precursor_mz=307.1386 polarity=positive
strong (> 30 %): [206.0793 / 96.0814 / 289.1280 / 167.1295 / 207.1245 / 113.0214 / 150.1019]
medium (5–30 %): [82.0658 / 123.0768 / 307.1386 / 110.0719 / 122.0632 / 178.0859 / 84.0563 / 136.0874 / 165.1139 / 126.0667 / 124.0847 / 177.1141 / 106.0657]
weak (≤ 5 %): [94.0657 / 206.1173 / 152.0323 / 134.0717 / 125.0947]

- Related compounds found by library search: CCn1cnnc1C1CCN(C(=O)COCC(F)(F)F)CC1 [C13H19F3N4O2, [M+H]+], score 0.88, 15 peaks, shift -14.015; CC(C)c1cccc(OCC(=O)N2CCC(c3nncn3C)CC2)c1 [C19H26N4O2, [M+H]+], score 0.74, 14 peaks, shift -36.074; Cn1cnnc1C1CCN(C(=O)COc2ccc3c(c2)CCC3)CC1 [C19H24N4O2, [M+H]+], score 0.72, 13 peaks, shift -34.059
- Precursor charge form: [M+H]+
- Exact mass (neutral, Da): 306.1304
- Formula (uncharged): C12H17F3N4O2
- Which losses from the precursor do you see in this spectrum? H2O (water) to 289.1280
- Structure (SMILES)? C(=O)(COCC(F)(F)F)N1CCC(c2nncn2C)CC1
- Instrument: Bruker timsTOF Pro 2
- CE: 40 eV
- Collision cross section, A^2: 160.3
